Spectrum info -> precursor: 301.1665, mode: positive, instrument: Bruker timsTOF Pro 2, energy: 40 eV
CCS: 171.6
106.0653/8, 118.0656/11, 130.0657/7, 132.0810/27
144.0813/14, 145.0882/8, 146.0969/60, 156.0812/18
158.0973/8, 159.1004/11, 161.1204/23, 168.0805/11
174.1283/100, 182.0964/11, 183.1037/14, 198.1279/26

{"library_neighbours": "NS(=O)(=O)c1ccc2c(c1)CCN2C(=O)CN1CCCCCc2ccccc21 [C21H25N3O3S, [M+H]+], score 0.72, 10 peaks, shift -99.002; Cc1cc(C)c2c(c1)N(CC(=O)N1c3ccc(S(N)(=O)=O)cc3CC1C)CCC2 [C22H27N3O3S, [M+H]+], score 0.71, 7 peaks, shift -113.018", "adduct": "[M+H]+", "formula": "C16H20N4O2", "fragments": "174.1283 C12H16N+, 161.1204 C11H15N+, 156.0812 C11H10N+, 146.0969 C10H12N+, 132.0810 C9H10N+", "groups": "carboxylic acid; aniline nitrogen; benzene ring", "smiles": "CC1CCCN(Cc2cn(CC(=O)O)nn2)c2ccccc21"}
